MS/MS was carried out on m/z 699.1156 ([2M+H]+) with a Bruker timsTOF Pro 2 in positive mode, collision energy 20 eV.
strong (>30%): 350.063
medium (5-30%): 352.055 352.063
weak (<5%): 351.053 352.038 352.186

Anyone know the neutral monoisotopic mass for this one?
349.0555
Which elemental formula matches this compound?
C15H15N3O3S2
Identify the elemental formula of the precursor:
C30H31N6O6S4+
